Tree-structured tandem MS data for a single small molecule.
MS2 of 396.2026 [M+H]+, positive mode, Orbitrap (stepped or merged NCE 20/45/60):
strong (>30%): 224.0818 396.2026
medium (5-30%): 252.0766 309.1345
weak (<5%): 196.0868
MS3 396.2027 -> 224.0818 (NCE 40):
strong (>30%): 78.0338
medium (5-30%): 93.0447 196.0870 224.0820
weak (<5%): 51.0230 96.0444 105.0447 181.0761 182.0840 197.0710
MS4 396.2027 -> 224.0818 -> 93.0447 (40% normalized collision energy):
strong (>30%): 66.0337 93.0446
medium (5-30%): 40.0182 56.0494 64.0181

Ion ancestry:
C21H26N5O3+ -(C8H16N2O2)-> C13H10N3O+ -(C8H5NO)-> C5H5N2+
FORMULA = C21H25N5O3
SMILES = O=C(Cn1c(=O)n(-c2ccccc2)c2ncccc21)NCCCN1CCOCC1
NAME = N-[3-(MORPHOLIN-4-YL)PROPYL]-2-{2-OXO-3-PHENYL-1H,2H,3H-IMIDAZO[4,5-B]PYRIDIN-1-YL}ACETAMIDE
